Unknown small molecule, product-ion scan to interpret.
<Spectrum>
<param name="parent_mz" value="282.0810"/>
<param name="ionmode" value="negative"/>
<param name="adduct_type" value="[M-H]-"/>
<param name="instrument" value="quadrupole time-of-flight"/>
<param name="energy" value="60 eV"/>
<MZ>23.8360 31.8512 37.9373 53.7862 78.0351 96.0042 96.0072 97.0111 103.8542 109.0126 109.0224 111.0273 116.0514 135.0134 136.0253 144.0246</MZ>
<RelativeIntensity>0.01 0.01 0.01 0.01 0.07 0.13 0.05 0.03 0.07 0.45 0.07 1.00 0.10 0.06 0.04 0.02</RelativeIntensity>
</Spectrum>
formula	C13H17NO4S
smiles	Cc1cc(C(=O)N2CCOCC2CC(=O)O)c(C)s1
